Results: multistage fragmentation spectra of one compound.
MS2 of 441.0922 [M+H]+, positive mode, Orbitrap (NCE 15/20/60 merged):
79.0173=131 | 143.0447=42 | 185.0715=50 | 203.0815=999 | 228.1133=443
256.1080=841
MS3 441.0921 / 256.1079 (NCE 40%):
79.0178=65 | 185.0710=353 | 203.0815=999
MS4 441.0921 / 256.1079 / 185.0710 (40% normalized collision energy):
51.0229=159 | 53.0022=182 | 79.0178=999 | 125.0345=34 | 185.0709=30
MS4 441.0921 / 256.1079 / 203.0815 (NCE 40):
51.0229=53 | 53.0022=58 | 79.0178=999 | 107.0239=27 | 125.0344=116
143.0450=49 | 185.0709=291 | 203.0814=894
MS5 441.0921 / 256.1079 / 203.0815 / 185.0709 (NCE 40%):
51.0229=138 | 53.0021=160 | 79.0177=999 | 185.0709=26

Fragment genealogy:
C21H22BrN4O2+, minus C7H8BrN gives C14H14N3O2+, minus C3H5NO gives C11H9N2O+
C21H22BrN4O2+, minus C7H8BrN gives C14H14N3O2+, minus C3H3N gives C11H11N2O2+, minus H2O gives C11H9N2O+
1. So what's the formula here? C21H21BrN4O2
2. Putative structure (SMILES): Cc1cc(Br)ccc1NC(=O)CN(C)C(=O)c1cc(Cc2ccccc2)[nH]n1
